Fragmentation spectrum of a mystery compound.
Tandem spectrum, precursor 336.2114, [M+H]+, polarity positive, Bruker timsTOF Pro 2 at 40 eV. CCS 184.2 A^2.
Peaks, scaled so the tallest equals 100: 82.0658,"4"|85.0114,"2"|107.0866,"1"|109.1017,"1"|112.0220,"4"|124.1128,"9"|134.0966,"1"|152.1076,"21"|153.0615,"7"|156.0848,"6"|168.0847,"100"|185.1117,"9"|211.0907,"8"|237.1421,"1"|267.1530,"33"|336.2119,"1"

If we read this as [M+H]+, the neutral should be 336.2114 - 1.0073 = 335.2041 Da.
Mass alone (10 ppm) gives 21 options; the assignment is C18H29N3OS, error +3.0 ppm, RDBE 6.
MS2 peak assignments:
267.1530 C14H23N2OS+, loss of C4H7N
211.0907 C10H15N2OS+, loss of C8H15N
185.1117 C9H17N2S+, loss of C9H13NO
168.0847 C9H14NS+, loss of C9H16N2O
153.0615 C8H11NS+, loss of C10H19N2O
152.1076 C9H14NO+, loss of C9H16N2S
124.1128 C8H14N+, loss of C10H16N2OS
With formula C18H29N3OS, the structure that explains the spectrum is CC(C)(C)c1nc(CCNC(=O)C2CCCNC2C2CC2)cs1.
